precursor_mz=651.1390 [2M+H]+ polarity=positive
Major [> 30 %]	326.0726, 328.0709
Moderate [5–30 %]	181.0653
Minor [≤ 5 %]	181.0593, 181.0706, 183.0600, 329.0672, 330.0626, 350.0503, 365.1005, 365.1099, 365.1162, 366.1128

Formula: C14H16ClN3O2S
Fragments: 326.0726 C14H17ClN3O2S+
Smiles: Cn1cc(S(=O)(=O)N2CCCCc3cc(Cl)ccc32)cn1
Instrument: Bruker timsTOF Pro 2
Collision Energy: 20 eV
Ccs: 245.2
